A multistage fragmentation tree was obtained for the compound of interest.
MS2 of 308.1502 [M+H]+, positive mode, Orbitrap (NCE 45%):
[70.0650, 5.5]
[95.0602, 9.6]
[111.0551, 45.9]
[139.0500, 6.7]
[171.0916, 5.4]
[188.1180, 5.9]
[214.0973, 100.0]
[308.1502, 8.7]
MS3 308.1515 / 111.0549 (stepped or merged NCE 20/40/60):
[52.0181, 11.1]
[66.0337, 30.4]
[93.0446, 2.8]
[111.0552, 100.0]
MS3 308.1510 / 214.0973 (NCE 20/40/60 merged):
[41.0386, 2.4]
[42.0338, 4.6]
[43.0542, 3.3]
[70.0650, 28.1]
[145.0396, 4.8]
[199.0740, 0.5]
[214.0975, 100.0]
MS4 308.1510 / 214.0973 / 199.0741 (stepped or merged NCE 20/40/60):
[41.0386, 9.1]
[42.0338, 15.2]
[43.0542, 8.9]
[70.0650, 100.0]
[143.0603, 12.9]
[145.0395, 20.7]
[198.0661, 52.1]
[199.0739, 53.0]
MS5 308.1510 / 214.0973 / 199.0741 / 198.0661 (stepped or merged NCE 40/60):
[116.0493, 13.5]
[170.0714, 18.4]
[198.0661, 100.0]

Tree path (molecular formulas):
C17H18N5O+, minus C5H6N2 gives C12H12N3O+, minus CH3 gives C11H9N3O+, minus H gives C11H8N3O+
{"formula": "C17H17N5O", "smiles": "Cc1cnc(C(=O)Nc2cccc(-c3nc(C)c(C)[nH]3)c2)cn1"}
